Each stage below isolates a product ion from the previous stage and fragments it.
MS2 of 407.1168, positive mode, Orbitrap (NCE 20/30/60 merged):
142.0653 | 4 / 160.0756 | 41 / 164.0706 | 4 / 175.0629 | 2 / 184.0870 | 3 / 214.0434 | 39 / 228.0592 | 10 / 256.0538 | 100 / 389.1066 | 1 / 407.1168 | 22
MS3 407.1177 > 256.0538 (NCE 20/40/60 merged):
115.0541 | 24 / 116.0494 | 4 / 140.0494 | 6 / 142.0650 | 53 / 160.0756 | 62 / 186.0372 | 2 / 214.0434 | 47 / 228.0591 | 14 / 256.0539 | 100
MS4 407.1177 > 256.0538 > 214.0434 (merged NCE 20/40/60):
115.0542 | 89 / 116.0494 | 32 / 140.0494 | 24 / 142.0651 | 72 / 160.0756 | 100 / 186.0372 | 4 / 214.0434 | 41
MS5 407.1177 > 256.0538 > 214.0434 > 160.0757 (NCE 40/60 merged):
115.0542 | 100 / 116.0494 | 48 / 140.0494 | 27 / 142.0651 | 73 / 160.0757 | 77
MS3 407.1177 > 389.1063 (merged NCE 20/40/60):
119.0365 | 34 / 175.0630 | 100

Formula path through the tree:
C21H19N4O3S+ -(C8H9NO2)-> C13H10N3OS+ -(C2H2O)-> C11H8N3S+
C21H19N4O3S+ -(H2O)-> C21H17N4O2S+
{"adduct": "[M+H]+", "formula": "C21H18N4O3S", "smiles": "Cc1cc2nnc(SCC(=O)Nc3ccc4c(c3)OCCO4)n2c2ccccc12"}
